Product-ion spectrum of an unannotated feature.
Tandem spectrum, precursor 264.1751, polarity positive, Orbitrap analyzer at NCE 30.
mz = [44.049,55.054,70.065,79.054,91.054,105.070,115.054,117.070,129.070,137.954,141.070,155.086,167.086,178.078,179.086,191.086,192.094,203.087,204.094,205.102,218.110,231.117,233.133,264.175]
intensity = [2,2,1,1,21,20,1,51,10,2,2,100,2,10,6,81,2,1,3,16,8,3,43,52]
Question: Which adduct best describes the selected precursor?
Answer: [M+H]+
Question: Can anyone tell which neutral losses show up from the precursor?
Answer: CH5N (methylamine) to 233.133
Question: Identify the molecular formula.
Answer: C19H21N
Question: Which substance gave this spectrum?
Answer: protriptyline
Question: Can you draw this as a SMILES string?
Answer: c1ccc2c(c1)C=Cc1ccccc1C2CCCNC
